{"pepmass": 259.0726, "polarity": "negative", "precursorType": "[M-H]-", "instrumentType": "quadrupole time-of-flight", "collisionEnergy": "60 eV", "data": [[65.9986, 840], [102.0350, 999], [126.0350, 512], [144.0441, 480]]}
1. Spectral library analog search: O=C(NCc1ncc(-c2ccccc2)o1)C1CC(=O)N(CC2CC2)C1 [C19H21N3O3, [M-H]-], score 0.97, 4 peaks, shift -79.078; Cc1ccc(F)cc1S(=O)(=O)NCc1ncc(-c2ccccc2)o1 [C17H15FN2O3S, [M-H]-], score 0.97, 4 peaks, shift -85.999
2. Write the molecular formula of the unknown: C13H12N2O4
3. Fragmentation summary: 144.0441 C9H6NO-; 126.0350 C9H4N-; 65.9986 C3NO-
4. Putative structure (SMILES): CC(NC(=O)c1cc(-c2ccccc2)on1)C(=O)O
